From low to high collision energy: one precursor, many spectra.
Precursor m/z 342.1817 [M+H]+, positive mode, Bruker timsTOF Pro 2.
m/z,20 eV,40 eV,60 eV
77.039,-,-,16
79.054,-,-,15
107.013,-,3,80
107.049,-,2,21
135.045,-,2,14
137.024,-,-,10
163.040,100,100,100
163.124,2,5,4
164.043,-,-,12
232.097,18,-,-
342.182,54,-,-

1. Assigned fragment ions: 232.097 C13H14NO3+, 163.040 C9H7O3+, 135.045 C8H7O2+, 107.049 C7H7O+, 107.013 C6H3O2+, 79.054 C6H7+, 77.039 C6H5+
2. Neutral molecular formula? C19H23N3O3
3. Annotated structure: O=C(c1cccc2c1OCCO2)N1CCCC1c1c(C)nn(C)c1C
